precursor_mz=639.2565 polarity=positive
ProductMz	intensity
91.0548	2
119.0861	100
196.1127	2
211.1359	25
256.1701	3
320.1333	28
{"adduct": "[2M+H]+", "neutral_mass": "319.1242", "formula": "C17H21NO3S", "precursor_ion": "C34H43N2O6S2+", "fragments": "119.0861 C9H11+", "rdbe": "8", "smiles": "OCCS(=O)(=O)c1ccc(NCc2cc(C)cc(C)c2)cc1", "instrument": "Bruker timsTOF Pro 2", "collision_energy": "stepped 20/40/60 eV", "ccs": "261.1"}
